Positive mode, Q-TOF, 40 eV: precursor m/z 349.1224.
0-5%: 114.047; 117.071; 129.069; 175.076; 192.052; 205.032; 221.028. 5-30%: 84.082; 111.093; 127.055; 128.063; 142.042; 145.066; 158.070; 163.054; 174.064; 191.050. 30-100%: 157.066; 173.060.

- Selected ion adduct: [M+H]+
- Which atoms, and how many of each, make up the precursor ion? C17H21N2O4S+
- Peak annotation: 157.066 C11H9O+, 145.066 C10H9O+, 142.042 C10H6O+, 127.055 C10H7+, 111.093 C6H11N2+
- Formula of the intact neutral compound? C17H20N2O4S
- In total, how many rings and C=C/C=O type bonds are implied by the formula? 9
- Groups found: lactam, methoxy, sulfonamide, benzene ring
- SMILES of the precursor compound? COc1ccc(S(=O)(=O)NC2CCCCNC2=O)c2ccccc12
